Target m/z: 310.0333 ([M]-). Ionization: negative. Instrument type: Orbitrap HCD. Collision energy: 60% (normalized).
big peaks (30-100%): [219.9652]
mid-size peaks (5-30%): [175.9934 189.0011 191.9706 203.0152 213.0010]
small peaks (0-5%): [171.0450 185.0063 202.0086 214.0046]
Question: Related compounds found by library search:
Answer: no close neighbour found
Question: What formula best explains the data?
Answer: C14H14O4S2
Question: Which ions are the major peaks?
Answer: 219.9652 C10H4O2S2-; 213.0010 C12H5O2S-; 191.9706 C9H4OS2-; 189.0011 C10H5O2S-
Question: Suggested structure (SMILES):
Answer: O=C1C(SCCO)=C(SCCO)C(=O)c2ccccc21
